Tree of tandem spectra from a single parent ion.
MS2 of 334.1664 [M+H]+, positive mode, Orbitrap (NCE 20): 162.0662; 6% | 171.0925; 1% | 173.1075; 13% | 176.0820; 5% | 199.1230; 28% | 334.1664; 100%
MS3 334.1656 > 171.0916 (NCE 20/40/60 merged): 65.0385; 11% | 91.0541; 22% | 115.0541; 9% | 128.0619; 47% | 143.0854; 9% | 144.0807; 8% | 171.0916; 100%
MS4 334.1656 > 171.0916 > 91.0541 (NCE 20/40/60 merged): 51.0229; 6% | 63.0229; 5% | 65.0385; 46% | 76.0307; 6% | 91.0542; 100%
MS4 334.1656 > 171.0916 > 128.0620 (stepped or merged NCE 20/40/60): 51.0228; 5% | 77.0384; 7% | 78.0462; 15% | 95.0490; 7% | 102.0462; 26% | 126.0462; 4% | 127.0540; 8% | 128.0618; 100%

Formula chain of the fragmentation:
C19H20N5O+ -(C8H9N3O)-> C11H11N2+ -(C4H4N2)-> C7H7+
C19H20N5O+ -(C8H9N3O)-> C11H11N2+ -(CH3N2)-> C10H8+
Formula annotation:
C19H19N5O
State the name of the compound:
2-[2-(4-METHYLPHENYL)-4H,5H,6H,7H,8H-PYRAZOLO[1,5-A][1,4]DIAZEPINE-5-CARBONYL]PYRAZINE
2D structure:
Cc1ccc(-c2cc3n(n2)CCCN(C(=O)c2cnccn2)C3)cc1
